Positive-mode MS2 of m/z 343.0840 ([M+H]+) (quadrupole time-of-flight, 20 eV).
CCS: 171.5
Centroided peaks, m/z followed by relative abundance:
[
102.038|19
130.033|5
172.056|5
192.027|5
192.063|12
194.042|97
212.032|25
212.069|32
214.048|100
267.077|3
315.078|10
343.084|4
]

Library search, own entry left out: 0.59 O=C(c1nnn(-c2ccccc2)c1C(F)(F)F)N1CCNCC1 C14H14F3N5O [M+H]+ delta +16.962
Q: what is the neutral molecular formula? C14H13F3N4OS
Note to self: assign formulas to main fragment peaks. 130.033 C5H8NOS+; 102.038 C4H8NS+
Please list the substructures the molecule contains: amide; thioether; benzene ring; trifluoromethyl
What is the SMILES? C1CN(C(=O)c2cn(-c3ccccc3C(F)(F)F)nn2)CCS1
